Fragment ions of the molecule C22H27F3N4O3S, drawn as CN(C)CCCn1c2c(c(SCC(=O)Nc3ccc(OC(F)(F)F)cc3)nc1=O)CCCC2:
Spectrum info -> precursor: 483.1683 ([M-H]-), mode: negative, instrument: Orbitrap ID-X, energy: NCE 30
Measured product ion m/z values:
intense: 176.0320; 306.1272 [C15H20N3O2S-]; 409.1849
moderate: 250.0143; 264.1168; 266.1322; 278.1321; 280.1478; 483.1676 [C22H26F3N4O3S-]
